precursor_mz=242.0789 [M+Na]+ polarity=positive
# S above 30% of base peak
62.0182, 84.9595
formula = C12H13NO3
instrument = Orbitrap ID-X
collision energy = NCE 60
